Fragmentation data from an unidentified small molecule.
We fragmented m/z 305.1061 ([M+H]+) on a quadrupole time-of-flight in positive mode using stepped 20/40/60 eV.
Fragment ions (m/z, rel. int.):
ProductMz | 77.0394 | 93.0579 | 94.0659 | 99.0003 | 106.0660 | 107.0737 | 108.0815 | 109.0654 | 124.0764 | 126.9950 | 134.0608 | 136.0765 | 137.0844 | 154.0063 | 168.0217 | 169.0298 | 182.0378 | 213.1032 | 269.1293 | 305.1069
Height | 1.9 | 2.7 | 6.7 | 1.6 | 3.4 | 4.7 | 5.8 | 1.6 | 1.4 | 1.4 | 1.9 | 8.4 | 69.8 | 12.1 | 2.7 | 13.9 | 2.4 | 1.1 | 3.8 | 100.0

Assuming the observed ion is [M+H]+, M is 305.1061 - 1.0073 = 304.0988 Da.
Of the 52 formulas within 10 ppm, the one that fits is C16H17ClN2O2 (+3.2 ppm, RDBE 9).
With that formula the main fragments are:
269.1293 C16H17N2O2+, loss of hydrogen chloride (ClH)
154.0063 C7H5ClNO+, loss of C9H13NO
136.0765 C8H10NO+, loss of C8H8ClNO
108.0815 C7H10N+, loss of C9H8ClNO2
107.0737 C7H9N+, loss of C9H9ClNO2
106.0660 C7H8N+, loss of C9H10ClNO2
94.0659 C6H8N+, loss of C10H10ClNO2
Parts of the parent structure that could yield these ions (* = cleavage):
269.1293 *c1cccc2c1OCCN2Cc1cc(OC)cc(C)n1
136.0765 *Cc1cc(OC)cc(C)n1
108.0815 *Cc1cc(*)cc(C)n1
107.0737 *Cc1cc(*)cc(C)n1
Our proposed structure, COc1cc(C)nc(CN2CCOc3c(Cl)cccc32)c1, matches the formula C16H17ClN2O2.
